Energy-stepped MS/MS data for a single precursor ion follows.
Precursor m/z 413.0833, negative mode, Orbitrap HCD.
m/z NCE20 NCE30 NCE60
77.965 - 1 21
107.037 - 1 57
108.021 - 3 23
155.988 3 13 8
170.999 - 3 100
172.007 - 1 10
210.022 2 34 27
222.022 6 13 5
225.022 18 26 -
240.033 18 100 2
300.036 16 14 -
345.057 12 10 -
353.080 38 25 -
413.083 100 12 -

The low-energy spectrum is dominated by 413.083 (C17H21N2O6S2-), the high-energy spectrum by 170.999 (C6H5NO3S-).
Question: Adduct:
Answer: [M-H]-
Question: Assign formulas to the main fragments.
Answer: 353.080 C15H17N2O6S-; 345.057 C13H17N2O5S2-; 300.036 C12H14NO4S2-; 240.033 C10H10NO4S-; 225.022 C10H9O4S-; 222.022 C10H8NO3S-; 210.022 C9H8NO3S-; 170.999 C6H5NO3S-
Question: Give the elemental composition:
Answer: C17H22N2O6S2
Question: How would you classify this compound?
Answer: Benzenoids > Benzene and substituted derivatives
Question: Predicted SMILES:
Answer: CC1(C)SCCN(S(=O)(=O)c2ccc(OCC#CCO)cc2)C1C(=O)NO
Question: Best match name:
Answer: Apratastat
